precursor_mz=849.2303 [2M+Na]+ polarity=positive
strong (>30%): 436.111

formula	C19H14F3N7O
precursor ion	C38H28F6N14NaO2+
instrument	Bruker timsTOF Pro 2
collision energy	40 eV
ccs	281.4
